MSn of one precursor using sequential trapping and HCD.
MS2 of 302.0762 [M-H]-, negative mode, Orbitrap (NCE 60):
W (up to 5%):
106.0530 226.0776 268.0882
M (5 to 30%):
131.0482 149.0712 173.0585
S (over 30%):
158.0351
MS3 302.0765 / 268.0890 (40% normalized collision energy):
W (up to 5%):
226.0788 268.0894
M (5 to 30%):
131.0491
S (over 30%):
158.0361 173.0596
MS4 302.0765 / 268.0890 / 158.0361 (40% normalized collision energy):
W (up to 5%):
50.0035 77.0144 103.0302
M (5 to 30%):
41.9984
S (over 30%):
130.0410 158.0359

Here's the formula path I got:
C15H13FN3OS-, minus H2S gives C15H11FN3O-
{"formula": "C15H14FN3OS", "smiles": "S=C(Nc1ccc(F)cc1)Nc1ccc(NC(C)=O)cc1"}
